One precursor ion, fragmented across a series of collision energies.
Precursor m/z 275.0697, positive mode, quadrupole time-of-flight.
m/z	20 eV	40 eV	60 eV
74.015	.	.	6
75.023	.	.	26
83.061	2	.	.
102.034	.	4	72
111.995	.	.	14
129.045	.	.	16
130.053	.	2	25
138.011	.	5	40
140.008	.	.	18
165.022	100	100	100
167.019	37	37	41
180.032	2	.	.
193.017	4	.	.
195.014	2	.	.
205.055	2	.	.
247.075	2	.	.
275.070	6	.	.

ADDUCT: [M+H-CH3OH]+
FRAGMENTS: 165.022 C8H6ClN2+; 130.053 C8H6N2+; 129.045 C8H5N2+; 102.034 C7H4N+
FORMULA: C14H15ClN4O2
SMILES: COC(C)(C)c1noc(Cc2c[nH]c3nccc(Cl)c23)n1
